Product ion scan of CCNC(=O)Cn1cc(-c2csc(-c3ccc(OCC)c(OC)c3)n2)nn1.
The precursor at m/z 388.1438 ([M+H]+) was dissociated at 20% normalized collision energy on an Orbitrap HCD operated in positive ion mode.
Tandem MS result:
peaks <- data.frame(mz = c(388.1433, 360.1371, 332.1432, 315.0798, 305.0955, 303.1161, 287.0851, 277.1006, 276.0690, 275.0852, 274.0773, 273.0694, 248.0740, 183.0587, 87.0678, 86.0600),
  intensity = c(7, 36, 3, 20, 100, 8, 10, 12, 4, 7, 9, 7, 24, 11, 4, 12))
